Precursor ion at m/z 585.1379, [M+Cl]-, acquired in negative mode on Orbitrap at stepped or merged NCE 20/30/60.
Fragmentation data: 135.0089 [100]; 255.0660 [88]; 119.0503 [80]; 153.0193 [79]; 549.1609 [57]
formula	C26H30O13
groups	ketone, phenol, alcohol, glycoside, benzene ring
name	Isoliquiritin apioside
smiles	O=C(C=Cc1ccc(OC2OC(CO)C(O)C(O)C2OC2OCC(O)(CO)C2O)cc1)c1ccc(O)cc1O
main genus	Glycyrrhiza
